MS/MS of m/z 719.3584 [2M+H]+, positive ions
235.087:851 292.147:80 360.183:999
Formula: C21H21N5O
Precursor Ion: C42H43N10O2+
Fragments: 360.183 C21H22N5O+, 292.147 C18H18N3O+, 235.087 C15H11N2O+
Rdbe: 14
Groups: amide; benzene ring; imidazole; pyrazole
Smiles: c1cccc(-n2c(C)nc3cc(C(=O)NCCCn4cccn4)ccc32)c1
Instrument: Bruker timsTOF Pro 2
Collision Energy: 20/40/60 eV combined
Ccs: 258.6
